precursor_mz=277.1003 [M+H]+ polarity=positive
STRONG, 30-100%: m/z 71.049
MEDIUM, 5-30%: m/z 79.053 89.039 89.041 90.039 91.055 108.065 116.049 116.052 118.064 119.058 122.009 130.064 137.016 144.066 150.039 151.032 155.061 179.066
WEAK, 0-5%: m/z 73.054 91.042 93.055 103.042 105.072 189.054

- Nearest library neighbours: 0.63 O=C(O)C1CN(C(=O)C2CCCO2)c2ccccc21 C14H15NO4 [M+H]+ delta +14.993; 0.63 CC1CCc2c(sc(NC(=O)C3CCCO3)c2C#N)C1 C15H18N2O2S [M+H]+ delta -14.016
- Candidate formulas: C14H16N2O2S (-0.8 ppm), C22H12 (-3.2 ppm), C11H14F6O (-6.7 ppm), C13H21ClO2S (-7.4 ppm), C11H15ClF2N4 (-8.4 ppm); 36 CHNOPSFCl formulas within 10 ppm
- Elemental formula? C14H16N2O2S
- Annotate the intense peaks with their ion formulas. 151.032 C7H7N2S+, 137.016 C6H5N2S+, 71.049 C4H7O+
- Predicted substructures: amide; nitrile; thiophene
- Suggested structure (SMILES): N#Cc1c(NC(=O)C2CCCO2)sc2c1CCCC2
- Instrument: Bruker timsTOF Pro 2
- CE: 60 eV
- Collision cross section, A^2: 162.0
